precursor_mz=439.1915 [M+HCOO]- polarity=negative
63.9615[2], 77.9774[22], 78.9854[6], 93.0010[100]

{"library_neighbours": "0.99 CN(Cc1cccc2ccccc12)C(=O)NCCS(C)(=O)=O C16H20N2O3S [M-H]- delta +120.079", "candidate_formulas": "C19H28FN4O2P (-0.2 ppm), C12H30Cl2F2N8 (-1.4 ppm), C20H30N2O4S (+1.7 ppm), C18H32F2N2OS2 (+2.2 ppm), C19H35ClO4S (-2.9 ppm); 84 CHNOPSFCl formulas within 10 ppm", "formula": "C20H30N2O4S", "fragments": "93.0010 C2H5O2S-; 78.9854 CH3O2S-; 77.9774 CH2O2S-", "groups": "sulfone; urea; benzene ring; morpholine", "smiles": "c1cccc(C(CS(C)(=O)=O)NC(=O)N2CC(C)(C)OC3(CCCC3)C2)c1", "instrument": "Bruker timsTOF Pro 2", "collision_energy": "60 eV", "ccs": "202.8"}
